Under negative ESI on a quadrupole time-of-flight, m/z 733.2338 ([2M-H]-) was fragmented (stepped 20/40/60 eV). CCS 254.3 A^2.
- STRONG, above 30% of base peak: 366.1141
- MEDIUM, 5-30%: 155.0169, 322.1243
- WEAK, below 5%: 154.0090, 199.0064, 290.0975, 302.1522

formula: C16H21N3O5S
fragments: 155.0169 C7H7O2S-, 154.0090 C5H4N3OS-
name: 4-{[1-(2-methoxyethyl)-3,5-dimethyl-1H-pyrazol-4-yl]sulfamoyl}-3-methylbenzoic acid
smiles: COCCn1nc(C)c(NS(=O)(=O)c2ccc(C(=O)O)cc2C)c1C
